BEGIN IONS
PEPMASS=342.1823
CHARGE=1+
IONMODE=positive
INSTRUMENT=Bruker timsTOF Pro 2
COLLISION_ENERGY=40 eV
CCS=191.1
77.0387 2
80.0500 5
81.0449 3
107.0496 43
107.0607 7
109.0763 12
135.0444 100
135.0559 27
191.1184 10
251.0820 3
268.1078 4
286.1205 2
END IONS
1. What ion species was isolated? [M+H]+
2. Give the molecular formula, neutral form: C19H23N3O3
3. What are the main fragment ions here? 191.1184 C11H15N2O+; 135.0559 C7H7N2O+; 135.0444 C8H7O2+; 109.0763 C6H9N2+; 107.0496 C7H7O+
4. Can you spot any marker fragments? 77.0387 = phenyl
5. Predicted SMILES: CC(C)Cn1ncc(C(=O)NCc2ccc(C(=O)O)cc2)c1C1CC1
